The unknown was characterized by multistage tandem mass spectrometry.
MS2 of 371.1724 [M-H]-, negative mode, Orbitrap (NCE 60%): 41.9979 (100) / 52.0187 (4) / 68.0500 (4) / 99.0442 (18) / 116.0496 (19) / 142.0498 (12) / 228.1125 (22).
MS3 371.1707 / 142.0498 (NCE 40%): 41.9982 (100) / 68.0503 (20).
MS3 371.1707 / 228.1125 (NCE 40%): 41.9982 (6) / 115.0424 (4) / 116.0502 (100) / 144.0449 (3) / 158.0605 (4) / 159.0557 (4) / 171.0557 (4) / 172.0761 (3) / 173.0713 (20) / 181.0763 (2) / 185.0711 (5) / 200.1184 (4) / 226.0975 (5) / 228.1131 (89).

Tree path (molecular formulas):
C19H23N4O4-, minus C6H9NO3 gives C13H14N3O-
{"formula": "C19H24N4O4", "smiles": "CC(C)C(NC(=O)N1CCN(C(=O)c2cc3ccccc3[nH]2)CC1)C(=O)O"}
